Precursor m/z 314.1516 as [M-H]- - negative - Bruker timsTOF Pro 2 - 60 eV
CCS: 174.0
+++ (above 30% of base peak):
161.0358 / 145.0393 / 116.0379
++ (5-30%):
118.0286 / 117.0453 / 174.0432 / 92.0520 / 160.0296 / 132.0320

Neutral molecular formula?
C17H21N3O3
Predicted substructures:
alcohol, aniline nitrogen, benzene ring, pyrimidine
Proposed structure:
C1OCCN(c2nc3ccccc3c(=O)n2CCO)CC12CC2
